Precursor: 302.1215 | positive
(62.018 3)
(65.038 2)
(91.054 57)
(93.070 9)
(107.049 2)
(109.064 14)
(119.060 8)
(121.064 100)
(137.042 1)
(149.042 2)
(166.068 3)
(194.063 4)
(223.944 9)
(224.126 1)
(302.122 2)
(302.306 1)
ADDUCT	[M+H]+
CANDIDATE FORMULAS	C17H19NO2S (+1.9 ppm), C7H17F2N7O2S (+3.2 ppm), C8H20ClN5O5 (-3.6 ppm); 16 CHNOPSFCl formulas within 5 ppm
FORMULA	C17H19NO2S
FRAGMENTS	121.064 C8H9O+; 109.064 C7H9O+; 91.054 C7H7+
DIAGNOSTIC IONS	91.054 = benzyl/tropylium
SMILES	COc1ccccc1CNC(=O)CSc1ccc(C)cc1
INSTRUMENT	Orbitrap ID-X
COLLISION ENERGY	NCE 15/20/60 merged
